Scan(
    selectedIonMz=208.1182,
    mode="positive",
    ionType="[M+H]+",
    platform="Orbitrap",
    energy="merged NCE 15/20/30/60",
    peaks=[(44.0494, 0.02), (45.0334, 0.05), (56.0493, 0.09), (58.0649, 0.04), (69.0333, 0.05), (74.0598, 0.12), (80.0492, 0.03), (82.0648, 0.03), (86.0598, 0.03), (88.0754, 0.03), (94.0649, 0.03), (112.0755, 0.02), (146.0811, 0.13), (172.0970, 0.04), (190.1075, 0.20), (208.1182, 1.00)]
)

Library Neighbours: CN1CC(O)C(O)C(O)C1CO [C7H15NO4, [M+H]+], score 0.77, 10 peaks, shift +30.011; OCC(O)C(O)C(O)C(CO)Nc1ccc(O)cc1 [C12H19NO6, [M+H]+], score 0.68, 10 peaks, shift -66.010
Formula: C8H17NO5
Fragments: 190.1075 C8H16NO4+, 146.0811 C6H12NO3+, 74.0598 C3H8NO+
Neutral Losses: H2O (water) to 190.1075
Class: Piperidines
Smiles: OCCN1CC(O)C(O)C(O)C1CO
Name: Miglitol
Reported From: Hintonia latiflora
